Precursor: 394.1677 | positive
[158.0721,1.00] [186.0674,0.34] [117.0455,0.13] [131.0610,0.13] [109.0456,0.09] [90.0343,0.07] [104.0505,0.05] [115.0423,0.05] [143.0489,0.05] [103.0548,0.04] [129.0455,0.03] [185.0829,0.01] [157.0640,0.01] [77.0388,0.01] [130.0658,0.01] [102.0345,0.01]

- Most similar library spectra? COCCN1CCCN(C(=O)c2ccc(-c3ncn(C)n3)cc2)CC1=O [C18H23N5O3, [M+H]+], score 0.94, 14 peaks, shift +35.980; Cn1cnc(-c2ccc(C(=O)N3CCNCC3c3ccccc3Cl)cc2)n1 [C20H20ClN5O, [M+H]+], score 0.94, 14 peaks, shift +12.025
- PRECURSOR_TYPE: [M+H]+
- Neutral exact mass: 393.1601
- Possible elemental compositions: C15H25ClF5N3O (-0.5 ppm), C21H20FN5O2 (+0.8 ppm), C10H28FN7O4S2 (-6.1 ppm); 101 CHNOPSFCl formulas within 10 ppm
- Formula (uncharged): C21H20FN5O2
- What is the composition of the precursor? C21H21FN5O2+
- Note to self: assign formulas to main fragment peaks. 143.0489 C10H7O+, 109.0456 C7H6F+, 90.0343 C6H4N+
- Molecular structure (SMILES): Cn1cnc(-c2ccc(C(=O)NC3CCN(Cc4ccc(F)cc4)C3=O)cc2)n1
- Instrument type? Bruker timsTOF Pro 2
- CE: 60 eV
- CCS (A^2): 202.5
